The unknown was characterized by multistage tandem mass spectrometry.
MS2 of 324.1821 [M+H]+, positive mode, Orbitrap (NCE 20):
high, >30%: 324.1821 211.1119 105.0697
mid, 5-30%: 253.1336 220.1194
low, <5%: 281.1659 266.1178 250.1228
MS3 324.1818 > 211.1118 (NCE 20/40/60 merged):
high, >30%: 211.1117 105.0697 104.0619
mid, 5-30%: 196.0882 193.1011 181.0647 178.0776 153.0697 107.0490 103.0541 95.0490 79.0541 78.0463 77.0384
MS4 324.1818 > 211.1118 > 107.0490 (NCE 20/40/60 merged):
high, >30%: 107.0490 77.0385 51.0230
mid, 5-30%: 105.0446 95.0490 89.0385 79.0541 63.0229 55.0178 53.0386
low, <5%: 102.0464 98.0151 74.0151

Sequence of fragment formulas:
C18H22N5O+ -(C3H7N5)-> C15H15O+ -(C8H8)-> C7H7O+
{"formula": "C18H21N5O", "smiles": "CCn1nnnc1NCc1cccc(OCc2ccc(C)cc2)c1"}
